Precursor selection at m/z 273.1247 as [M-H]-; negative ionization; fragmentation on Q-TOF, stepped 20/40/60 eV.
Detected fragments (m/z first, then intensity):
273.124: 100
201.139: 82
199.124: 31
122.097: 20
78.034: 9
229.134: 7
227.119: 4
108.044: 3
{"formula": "C15H18N2O3", "smiles": "O=C(O)C1CC2CCCCC2N1C(=O)c1ccccn1", "name": "1-(pyridine-2-carbonyl)-octahydro-1H-indole-2-carboxylic acid"}
